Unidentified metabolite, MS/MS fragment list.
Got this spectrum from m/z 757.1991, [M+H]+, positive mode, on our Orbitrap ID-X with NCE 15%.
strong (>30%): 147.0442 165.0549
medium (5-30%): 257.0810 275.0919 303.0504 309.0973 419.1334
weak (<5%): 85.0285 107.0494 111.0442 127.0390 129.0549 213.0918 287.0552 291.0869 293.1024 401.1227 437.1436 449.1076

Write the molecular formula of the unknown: C36H36O18
Compound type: Phenylpropanoids and polyketides > Flavonoids > Flavonoid glycosides
Candidate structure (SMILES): CC1OC(OCC2OC(Oc3c(-c4ccc(O)c(O)c4)oc4cc(O)cc(O)c4c3=O)C(O)C(O)C2OC(=O)C=Cc2ccc(O)cc2)C(O)C(O)C1O
Record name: Variabiloside E
Family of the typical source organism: Rubiaceae
